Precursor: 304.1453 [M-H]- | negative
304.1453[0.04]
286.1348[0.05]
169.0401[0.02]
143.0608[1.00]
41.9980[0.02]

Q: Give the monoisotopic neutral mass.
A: 305.1528
Q: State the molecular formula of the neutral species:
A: C19H19N3O
Q: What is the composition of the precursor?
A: C19H18N3O-
Q: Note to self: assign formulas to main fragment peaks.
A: 286.1348 C19H16N3-; 143.0608 C9H7N2-
Q: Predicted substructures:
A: amide, benzene ring, pyridine
Q: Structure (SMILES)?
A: c1c(C)cc(C)c(NC(=O)c2cc3ccccc3nc2N)c1C
Q: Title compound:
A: 2-amino-N-(2,4,6-trimethylphenyl)quinoline-3-carboxamide
Q: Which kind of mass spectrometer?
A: Orbitrap ID-X
Q: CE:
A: 45% (normalized)
